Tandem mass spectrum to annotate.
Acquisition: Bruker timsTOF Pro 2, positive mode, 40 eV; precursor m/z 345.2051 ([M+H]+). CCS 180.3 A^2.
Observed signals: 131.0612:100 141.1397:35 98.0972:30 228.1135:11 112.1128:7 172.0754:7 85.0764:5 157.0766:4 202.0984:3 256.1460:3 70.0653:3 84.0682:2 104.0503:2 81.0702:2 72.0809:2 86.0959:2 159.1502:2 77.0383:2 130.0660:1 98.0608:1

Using [M+H]+, the arithmetic 345.2051 - 1.0073 gives 344.1978 Da for M.
Within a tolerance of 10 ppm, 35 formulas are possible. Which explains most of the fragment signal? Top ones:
C17H24N6O2 +5.1 ppm, 98%
C12H22F2N10 -5.4 ppm, 95%
C19H25FN4O -9.9 ppm, 94%
Peak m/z 159.1502 is consistent with C8H19N2O+, a subformula of C17H24N6O2 but not of C12H22F2N10.
Given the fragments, C17H24N6O2 is the most plausible formula (+5.1 ppm; RDBE 9).
Fragment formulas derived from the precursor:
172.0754 C11H10NO+, loss of C6H15N5O
141.1397 C8H17N2+, loss of C9H8N4O2
112.1128 C7H14N+, loss of C10H11N5O2
98.0972 C6H12N+, loss of C11H13N5O2
85.0764 C4H9N2+, loss of C13H16N4O2
Matched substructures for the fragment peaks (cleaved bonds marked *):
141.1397 *N1CCN(CC(*)(C)C)CC1
85.0764 *N1CCN(*)CC1
The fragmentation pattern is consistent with CC(C)(O)CN1CCN(C(=O)Cc2ccc(-n3cnnn3)cc2)CC1, formula C17H24N6O2.
